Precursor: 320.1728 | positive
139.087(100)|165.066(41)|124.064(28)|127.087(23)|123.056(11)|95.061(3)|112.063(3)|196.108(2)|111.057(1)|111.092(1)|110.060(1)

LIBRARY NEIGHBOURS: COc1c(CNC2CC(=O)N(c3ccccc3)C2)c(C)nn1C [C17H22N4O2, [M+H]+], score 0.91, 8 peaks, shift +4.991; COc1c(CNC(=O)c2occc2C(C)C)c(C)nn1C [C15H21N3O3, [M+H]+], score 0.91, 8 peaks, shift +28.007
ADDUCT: [M+H]+
FORMULA: C15H21N5O3
SMILES: O1CCCn2nc(C(=O)NCc3c(C)nn(C)c3OC)c(C)c21
INSTRUMENT: Bruker timsTOF Pro 2
COLLISION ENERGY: 40 eV
